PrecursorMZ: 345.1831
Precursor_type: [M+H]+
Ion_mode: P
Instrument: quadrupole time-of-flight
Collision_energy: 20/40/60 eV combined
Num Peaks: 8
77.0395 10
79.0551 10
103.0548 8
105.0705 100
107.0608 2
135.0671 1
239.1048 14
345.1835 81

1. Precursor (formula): C20H21N6+
2. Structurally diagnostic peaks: 77.0395 = phenyl
3. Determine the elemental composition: C20H20N6
4. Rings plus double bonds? 14
5. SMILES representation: Cc1cccc(CN(Cc2ccccn2)c2ncnc3c2ncn3C)c1
